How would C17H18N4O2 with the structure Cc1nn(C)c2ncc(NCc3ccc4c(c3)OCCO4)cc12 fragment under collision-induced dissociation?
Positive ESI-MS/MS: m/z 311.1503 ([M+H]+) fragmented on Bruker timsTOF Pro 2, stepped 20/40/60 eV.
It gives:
mz	I	Ion
77.0386	8	C6H5+
105.0338	4	C7H5O+
106.0402	6
120.0562	8
121.0645	6	C8H9O+
123.0445	10	C7H7O2+
134.0716	10	C7H8N3+
135.0793	6	C9H11O+
147.0677	9	C7H7N4+
149.0601	50	C9H9O2+
150.1026	3
161.0823	7	C8H9N4+
162.0905	26
175.0979	4	C9H11N4+
227.1297	3
311.1509	100	C17H19N4O2+
Ion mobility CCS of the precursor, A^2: 178.0
